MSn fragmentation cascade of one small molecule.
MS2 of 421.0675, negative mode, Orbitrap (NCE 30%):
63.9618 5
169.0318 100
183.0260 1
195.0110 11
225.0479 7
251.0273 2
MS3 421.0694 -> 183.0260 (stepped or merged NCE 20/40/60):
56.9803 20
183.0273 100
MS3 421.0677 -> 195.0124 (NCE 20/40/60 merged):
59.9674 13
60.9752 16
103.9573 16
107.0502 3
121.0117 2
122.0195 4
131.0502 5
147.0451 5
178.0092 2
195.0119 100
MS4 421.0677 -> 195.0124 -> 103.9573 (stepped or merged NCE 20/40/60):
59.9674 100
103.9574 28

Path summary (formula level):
C22H17N2O3S2- -(C13H10N2S)-> C9H7O3S- -(C7H7)-> C2O3S-
1. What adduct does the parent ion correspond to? [M-H]-
2. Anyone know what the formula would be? C22H18N2O3S2
3. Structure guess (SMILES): Cc1ccc(S(=O)(=O)CC(=O)Nc2nc(-c3ccc4ccccc4c3)cs2)cc1
